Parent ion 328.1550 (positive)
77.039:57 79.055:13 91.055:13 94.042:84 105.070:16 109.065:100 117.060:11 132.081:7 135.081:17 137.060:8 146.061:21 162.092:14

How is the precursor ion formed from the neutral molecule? [M+H]+
Formula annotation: C19H21NO4
Best-matching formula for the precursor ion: C19H22NO4+
What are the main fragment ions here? 162.092 C10H12NO+; 146.061 C9H8NO+; 135.081 C9H11O+; 109.065 C7H9O+; 105.070 C8H9+; 94.042 C6H6O+; 91.055 C7H7+; 77.039 C6H5+
Seeing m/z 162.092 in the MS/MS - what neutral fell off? C9H10O3
2D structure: COc1cccc(C(C(=O)O)N2CCc3c(cccc3OC)C2)c1
Which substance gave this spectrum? 2-(5-methoxy-1,2,3,4-tetrahydroisoquinolin-2-yl)-2-(3-methoxyphenyl)acetic acid
Which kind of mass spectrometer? Bruker timsTOF Pro 2
Which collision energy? 60 eV
Collision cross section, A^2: 178.8
